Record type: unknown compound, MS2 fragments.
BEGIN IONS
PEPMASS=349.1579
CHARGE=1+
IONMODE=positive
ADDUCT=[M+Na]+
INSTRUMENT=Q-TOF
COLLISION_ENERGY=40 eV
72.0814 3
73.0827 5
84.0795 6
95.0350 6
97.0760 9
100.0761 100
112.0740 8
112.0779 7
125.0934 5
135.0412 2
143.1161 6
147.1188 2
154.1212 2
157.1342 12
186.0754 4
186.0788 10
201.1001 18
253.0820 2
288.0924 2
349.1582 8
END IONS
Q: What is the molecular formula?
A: C16H26N2O3S
Q: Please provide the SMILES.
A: CCNC(=O)CN(CC)CCS(=O)(=O)c1cc(C)ccc1C
